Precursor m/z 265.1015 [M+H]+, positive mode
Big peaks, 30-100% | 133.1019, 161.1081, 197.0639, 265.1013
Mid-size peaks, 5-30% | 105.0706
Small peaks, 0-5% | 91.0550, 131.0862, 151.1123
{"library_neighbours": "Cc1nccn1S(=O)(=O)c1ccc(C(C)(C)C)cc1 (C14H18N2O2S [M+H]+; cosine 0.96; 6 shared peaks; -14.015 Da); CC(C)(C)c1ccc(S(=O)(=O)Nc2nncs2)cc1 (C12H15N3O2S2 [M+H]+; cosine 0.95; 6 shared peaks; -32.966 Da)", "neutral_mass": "264.0932", "formula": "C13H16N2O2S", "smiles": "CC(C)(C)c1ccc(S(=O)(=O)n2ccnc2)cc1", "instrument": "Bruker timsTOF Pro 2", "collision_energy": "20 eV", "ccs": "164.1"}
